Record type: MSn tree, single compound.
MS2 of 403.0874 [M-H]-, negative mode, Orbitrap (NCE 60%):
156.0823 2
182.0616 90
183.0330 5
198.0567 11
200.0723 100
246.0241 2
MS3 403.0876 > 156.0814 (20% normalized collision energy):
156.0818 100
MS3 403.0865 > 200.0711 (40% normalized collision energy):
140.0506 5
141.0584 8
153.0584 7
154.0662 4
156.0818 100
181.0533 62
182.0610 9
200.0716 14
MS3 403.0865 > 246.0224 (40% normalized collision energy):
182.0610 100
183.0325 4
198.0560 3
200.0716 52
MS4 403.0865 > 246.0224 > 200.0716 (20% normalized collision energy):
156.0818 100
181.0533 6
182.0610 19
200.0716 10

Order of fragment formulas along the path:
C21H15N4O3S- -(C9H7N3)-> C12H8NO3S-
{"formula": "C21H16N4O3S", "smiles": "CN1C(=O)c2cccc3c(S(=O)(=O)Nc4cc(-c5ccccc5)[nH]n4)ccc1c23"}
